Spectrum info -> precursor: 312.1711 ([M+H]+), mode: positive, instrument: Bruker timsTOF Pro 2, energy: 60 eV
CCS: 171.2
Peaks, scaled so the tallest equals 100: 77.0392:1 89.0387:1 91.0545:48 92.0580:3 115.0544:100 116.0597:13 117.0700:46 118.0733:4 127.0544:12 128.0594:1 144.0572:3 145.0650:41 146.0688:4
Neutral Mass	311.1634
Formula	C18H21N3O2
Fragments	145.0650 C10H9O+; 127.0544 C10H7+; 117.0700 C9H9+; 115.0544 C9H7+; 91.0545 C7H7+
Smiles	COC1CC(c2ncc[nH]2)N(CC2=Cc3ccccc3OC2)C1
